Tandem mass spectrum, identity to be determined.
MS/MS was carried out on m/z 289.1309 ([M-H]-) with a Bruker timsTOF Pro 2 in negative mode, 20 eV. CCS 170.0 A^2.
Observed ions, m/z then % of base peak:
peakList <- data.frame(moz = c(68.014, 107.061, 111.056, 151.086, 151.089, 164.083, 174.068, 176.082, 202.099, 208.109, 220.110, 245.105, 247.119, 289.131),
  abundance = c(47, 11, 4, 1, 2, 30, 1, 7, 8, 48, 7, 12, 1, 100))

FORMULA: C14H18N4O3
NAME: rac-(5R,7S)-N,5,7-trimethyl-N-[(1,2-oxazol-3-yl)methyl]-1H,4H,5H,7H-pyrano[3,4-c]pyrazole-3-carboxamide
SMILES: CC1Cc2c(C(=O)N(C)Cc3ccon3)n[nH]c2C(C)O1
